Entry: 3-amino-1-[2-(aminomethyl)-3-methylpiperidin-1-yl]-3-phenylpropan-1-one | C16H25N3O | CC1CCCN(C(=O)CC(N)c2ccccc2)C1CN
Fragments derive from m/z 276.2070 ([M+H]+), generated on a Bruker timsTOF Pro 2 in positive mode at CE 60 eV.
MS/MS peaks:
77.0398 43 C6H5+
79.0556 31 C6H7+
95.0867 26 C7H11+
103.0551 100 C8H7+
106.0663 41 C7H8N+
112.1129 47 C7H14N+
131.0503 20 C9H7O+
153.1397 32 C9H17N2+
CCS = 166.3
